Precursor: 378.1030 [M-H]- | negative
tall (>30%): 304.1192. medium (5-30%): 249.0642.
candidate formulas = C19H17N5O2S (-0.1 ppm), C17H11F2N9 (-0.7 ppm), C12H23F2NO8S (-2.6 ppm), C16H15F2N5O4 (+2.8 ppm), C14H23ClF4NO2P (+3.1 ppm); 58 CHNOPSFCl formulas within 5 ppm
formula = C19H17N5O2S
class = Pyridines and derivatives / Phenylpyridines
smiles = N#Cc1c(N)nc(SCC(N)=O)c(C#N)c1-c1ccc(OCC2CC2)cc1
name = BAY 60-6583
instrument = Orbitrap ID-X
collision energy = 30% (normalized)
